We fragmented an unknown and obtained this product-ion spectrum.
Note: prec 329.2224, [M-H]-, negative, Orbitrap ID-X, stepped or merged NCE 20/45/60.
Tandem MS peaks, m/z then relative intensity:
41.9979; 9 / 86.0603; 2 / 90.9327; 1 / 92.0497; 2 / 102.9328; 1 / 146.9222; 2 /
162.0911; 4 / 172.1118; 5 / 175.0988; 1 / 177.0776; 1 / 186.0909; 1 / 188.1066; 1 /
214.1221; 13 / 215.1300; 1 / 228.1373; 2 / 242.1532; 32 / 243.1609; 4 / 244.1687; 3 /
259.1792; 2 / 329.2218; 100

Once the [M-H]- adduct is accounted for, M = 329.2224 + 1.0073 = 330.2297 Da.
Neutral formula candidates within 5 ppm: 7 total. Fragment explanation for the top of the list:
C15H31ClN6 -0.6 ppm, 64%
C13H27FN8O +1.5 ppm, 85%
C10H28F2N8O2 -2.0 ppm, 75%
C20H30N2O2 -3.2 ppm, 94%
C16H26N8 +4.9 ppm, 8%
m/z 172.1118 fits C12H14N- from C20H30N2O2 but has no sub-formula in C13H27FN8O.
The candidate C20H30N2O2 wins on explained fragment intensity; error -3.2 ppm, RDBE 7.
Fragments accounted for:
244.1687 C16H22NO-, loss of C4H7NO
243.1609 C16H21NO-, loss of C4H8NO
242.1532 C16H20NO-, loss of C4H9NO
214.1221 C14H16NO-, loss of C6H13NO
172.1118 C12H14N-, loss of C8H15NO2
162.0911 C10H12NO-, loss of C10H17NO
41.9979 CNO-, loss of C19H29NO; cyanate
Best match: c1(NC(=O)C(C)C)ccc(C2(C(=O)NC(C)C)CCCCC2)cc1 [C20H30N2O2]
